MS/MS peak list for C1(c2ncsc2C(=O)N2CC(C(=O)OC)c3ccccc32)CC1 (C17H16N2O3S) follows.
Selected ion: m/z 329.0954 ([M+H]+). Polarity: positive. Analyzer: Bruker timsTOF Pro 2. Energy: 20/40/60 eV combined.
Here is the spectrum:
> 30 % at m/z 329.0963 [C17H17N2O3S+]; 152.0173 [C7H6NOS+]; 124.0222 [C6H6NS+]; 97.0109.
5–30 % at m/z 269.0755 [C15H13N2OS+]; 241.0435 [C13H9N2OS+]; 240.0361 [C13H8N2OS+]; 80.0498.
≤ 5 % at m/z 117.0582 [C8H7N+].
Ion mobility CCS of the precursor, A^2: 174.9
